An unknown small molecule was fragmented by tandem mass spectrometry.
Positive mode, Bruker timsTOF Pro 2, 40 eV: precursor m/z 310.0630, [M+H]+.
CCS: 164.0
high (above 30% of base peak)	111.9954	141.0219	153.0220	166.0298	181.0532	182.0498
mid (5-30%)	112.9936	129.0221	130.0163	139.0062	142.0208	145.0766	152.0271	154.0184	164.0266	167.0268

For [M+H]+ the neutral molecule weighs 310.0630 - 1.0073 = 309.0557.
65 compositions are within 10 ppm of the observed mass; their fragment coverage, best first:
C13H9F2N3O4 -1.3 ppm, 100%
C11H12ClN7S -2.0 ppm, 100%
C9H16N3O5PS +2.9 ppm, 100%
C13H13Cl2N5 +3.0 ppm, 100%
Parsimony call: C13H13Cl2N5 (+3.0 ppm, RDBE 9) beats C13H9F2N3O4, which covers the fragments equally but needs more heteroatom kinds.
Top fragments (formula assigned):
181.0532 C9H10ClN2+, loss of C4H4ClN3
166.0298 C8H7ClN2+, loss of C5H7ClN3
153.0220 C7H6ClN2+, loss of C6H8ClN3
141.0219 C6H6ClN2+, loss of C7H8ClN3
111.9954 C5H3ClN+, loss of C8H11ClN4
This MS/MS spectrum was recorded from Clc1cnc(NC2CCN(c3ncccc3Cl)C2)nc1, which has the formula C13H13Cl2N5.
